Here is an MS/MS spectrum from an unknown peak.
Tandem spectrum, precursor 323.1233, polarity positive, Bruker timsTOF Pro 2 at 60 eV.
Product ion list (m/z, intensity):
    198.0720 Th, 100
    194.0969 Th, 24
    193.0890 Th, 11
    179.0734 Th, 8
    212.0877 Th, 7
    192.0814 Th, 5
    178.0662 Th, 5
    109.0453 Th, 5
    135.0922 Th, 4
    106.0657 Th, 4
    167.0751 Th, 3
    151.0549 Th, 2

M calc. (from [M+H]+): 323.1233 - 1.0073 = 322.1160 Da
Elemental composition C16H19FN2O2S (+2.8 ppm, RDBE 8), picked from 62 formulas within 10 ppm.
Assign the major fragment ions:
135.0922 C8H11N2+, loss of C8H9FO2S
109.0453 C7H6F+, loss of C9H14N2O2S; fluorobenzyl
106.0657 C7H8N+, loss of C9H12FNO2S
ID: Cc1ccc(S(=O)(=O)Nc2ccccc2CN(C)C)c(F)c1  FORMULA: C16H19FN2O2S
